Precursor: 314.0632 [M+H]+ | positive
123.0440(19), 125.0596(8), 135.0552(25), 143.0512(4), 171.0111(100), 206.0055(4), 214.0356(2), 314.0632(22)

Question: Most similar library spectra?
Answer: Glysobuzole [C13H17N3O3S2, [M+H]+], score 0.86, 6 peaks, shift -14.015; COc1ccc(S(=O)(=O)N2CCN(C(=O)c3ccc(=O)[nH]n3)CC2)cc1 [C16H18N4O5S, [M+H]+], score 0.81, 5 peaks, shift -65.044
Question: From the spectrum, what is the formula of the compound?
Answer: C12H15N3O3S2
Question: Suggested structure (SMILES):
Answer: COc1ccc(S(=O)(=O)Nc2nnc(C(C)C)s2)cc1
Question: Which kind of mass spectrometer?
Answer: Orbitrap ID-X
Question: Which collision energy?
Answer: NCE 30
